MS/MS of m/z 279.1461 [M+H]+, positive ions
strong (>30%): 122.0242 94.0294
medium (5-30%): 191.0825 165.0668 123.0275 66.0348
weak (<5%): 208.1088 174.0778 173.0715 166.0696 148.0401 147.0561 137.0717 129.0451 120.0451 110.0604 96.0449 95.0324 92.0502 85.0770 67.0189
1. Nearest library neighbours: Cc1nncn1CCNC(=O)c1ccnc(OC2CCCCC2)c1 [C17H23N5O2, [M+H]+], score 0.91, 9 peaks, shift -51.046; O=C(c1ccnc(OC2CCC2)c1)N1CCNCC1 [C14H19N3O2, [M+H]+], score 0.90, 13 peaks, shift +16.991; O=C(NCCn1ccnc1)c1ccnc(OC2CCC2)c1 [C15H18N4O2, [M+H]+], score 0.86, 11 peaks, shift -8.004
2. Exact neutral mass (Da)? 278.1379
3. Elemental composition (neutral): C13H18N4O3
4. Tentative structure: CCNC(=O)N1CCN(C(=O)c2cc[nH]c(=O)c2)CC1
5. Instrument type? Bruker timsTOF Pro 2
6. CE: 40 eV
7. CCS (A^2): 164.6
